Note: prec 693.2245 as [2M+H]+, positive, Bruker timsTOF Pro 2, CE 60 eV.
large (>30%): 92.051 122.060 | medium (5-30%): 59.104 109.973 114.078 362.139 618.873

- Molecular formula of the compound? C18H19ClN2O3
- Which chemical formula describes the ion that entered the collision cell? C36H39Cl2N4O6+
- Identify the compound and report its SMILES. COc1cc(C)cnc1C(=O)N1CCC(Oc2ccccc2Cl)C1
